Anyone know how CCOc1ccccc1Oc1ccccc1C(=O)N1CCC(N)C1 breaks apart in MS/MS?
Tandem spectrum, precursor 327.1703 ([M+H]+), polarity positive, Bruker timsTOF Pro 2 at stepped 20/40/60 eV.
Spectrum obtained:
- dominant (above 30% of base peak): 213.056; 241.087; 327.171
- intermediate (5-30%): 128.063; 129.071; 157.066; 184.053; 185.061; 212.048
- minor (below 5%): 92.026; 127.056; 139.056
CCS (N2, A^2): 175.3
